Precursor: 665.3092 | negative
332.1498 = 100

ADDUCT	[2M-H]-
FORMULA	C18H23NO5
FRAGMENTS	332.1498 C18H22NO5-
INSTRUMENT	Bruker timsTOF Pro 2
COLLISION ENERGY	20 eV
CCS	259.8
